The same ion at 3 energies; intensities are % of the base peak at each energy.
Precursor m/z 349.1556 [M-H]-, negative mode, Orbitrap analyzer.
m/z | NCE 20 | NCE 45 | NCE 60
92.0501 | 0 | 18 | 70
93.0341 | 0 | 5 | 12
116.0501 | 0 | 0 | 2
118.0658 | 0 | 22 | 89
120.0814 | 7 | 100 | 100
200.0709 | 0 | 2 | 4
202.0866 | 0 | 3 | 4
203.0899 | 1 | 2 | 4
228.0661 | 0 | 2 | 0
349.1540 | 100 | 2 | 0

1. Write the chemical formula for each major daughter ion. 120.0814 C8H10N-, 118.0658 C8H8N-, 92.0501 C6H6N-
2. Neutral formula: C21H22N2O3
3. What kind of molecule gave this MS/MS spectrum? Benzenoids > Benzene and substituted derivatives > Anilides
4. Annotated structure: CCc1cccc2c1c(O)c(C(=O)N(CC)c1ccccc1)c(=O)n2C
5. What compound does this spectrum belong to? Paquinimod
